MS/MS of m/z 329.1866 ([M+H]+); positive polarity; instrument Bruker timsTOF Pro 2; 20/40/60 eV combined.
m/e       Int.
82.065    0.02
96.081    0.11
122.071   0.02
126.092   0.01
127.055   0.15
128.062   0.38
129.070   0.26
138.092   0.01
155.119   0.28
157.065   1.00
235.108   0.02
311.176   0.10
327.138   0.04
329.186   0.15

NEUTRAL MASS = 328.1787
PRECURSOR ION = C19H25N2O3+
FRAGMENTS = 311.176 C19H23N2O2+, 157.065 C11H9O+, 155.119 C8H15N2O+, 129.070 C10H9+, 128.062 C10H8+, 127.055 C10H7+, 96.081 C6H10N+
FORMULA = C19H24N2O3
SMILES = CNC(=O)CC1(O)CCCN(C(=O)c2ccc3c(c2)CCC=C3)C1
